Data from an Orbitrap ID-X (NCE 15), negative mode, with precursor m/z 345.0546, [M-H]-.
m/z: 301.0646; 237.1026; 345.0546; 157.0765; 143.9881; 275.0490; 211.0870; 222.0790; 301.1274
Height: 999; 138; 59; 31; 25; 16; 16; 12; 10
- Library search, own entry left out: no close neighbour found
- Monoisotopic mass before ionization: 346.0623
- What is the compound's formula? C16H14N2O5S
- Translate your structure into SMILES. Cc1oc(C(=O)O)cc1S(=O)(=O)N(C)c1cccc2cccnc12
